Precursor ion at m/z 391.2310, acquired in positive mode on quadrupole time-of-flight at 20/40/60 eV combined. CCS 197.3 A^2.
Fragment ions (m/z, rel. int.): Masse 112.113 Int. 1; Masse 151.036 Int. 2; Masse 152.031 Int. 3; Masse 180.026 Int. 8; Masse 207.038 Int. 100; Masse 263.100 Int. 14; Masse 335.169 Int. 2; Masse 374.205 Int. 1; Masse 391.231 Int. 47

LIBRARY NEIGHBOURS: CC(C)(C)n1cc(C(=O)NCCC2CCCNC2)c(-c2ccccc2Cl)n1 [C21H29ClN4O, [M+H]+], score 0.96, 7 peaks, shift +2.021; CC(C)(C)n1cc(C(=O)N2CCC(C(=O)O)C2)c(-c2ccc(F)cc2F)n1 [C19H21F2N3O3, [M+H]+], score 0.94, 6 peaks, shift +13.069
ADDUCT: [M+H]+
CANDIDATE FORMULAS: C21H28F2N4O (+1.6 ppm), C23H31FO4 (+7.9 ppm), C12H32ClFN8O3 (-8.4 ppm); 52 CHNOPSFCl formulas within 10 ppm
FORMULA: C21H28F2N4O
FRAGMENTS: 263.100 C14H13F2N2O+, 207.038 C10H5F2N2O+
GROUPS: amide, primary amine, benzene ring, piperidine, pyrazole, aryl fluoride
SMILES: CC(N)C1CCCN(C(=O)c2cn(C(C)(C)C)nc2-c2ccc(F)cc2F)C1
